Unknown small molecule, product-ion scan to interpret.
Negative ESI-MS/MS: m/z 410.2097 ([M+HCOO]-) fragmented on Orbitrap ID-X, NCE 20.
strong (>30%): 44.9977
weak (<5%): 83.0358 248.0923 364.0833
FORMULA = C19H28FN3O3
SMILES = c1ccc(OC)c(C(CNC(=O)N2CCC(F)(CO)C2)N2CCCC2)c1
